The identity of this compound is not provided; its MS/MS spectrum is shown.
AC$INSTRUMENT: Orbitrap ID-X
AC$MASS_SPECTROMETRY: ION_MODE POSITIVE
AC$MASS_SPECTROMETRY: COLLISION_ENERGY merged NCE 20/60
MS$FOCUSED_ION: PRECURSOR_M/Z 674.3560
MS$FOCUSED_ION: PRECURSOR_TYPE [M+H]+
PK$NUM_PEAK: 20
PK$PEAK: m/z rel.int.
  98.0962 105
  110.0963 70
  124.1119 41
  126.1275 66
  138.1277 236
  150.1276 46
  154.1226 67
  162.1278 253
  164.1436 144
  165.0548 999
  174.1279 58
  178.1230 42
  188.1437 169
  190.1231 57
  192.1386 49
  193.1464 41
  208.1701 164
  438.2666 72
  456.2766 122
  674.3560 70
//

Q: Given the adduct [M+H]+, what is the neutral mass? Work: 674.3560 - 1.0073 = 673.3487 Da.
Within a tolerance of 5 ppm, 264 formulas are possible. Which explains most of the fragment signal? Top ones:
C38H43N9O3 -0.2 ppm, 100%
C40H46F3N3O3 -0.6 ppm, 100%
C36H51NO11 +3.7 ppm, 97%
Fragment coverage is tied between C36H51NO11 and C38H43N9O3; the assignment is C36H51NO11 (+3.7 ppm, RDBE 12).
MS2 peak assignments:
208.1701 C13H22NO+, loss of C23H30O10
188.1437 C13H18N+, loss of C23H34O11
165.0548 C9H9O3+, loss of C27H43NO8
162.1278 C11H16N+, loss of C25H36O11
138.1277 C9H16N+, loss of C27H36O11
Parts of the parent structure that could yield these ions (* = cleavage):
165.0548 *C(=O)c1ccc(OC)c(OC)c1
The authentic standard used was veratridine, C36H51NO11, SMILES COc1ccc(C(=O)OC2CCC3(C)C4CCC5C6(O)CC(O)C7(O)C(CN8CC(C)CCC8C7(C)O)C6(O)CC53OC24O)cc1OC.
Which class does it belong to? Steroids and steroid derivatives / Steroidal alkaloids
Isolated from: Zieria smithii, Zanthoxylum ovalifolium, Xanthorrhoea preissii, Santalum lanceolatum and others
